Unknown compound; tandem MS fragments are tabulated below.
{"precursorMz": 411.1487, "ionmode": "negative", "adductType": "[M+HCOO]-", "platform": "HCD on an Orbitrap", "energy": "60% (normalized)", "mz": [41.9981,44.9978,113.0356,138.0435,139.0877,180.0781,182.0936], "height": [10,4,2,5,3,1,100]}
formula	C17H20F2N4O3
smiles	CC(NC(=O)N1CCC2(CC1)NC(=O)N(C)C2=O)c1cccc(F)c1F
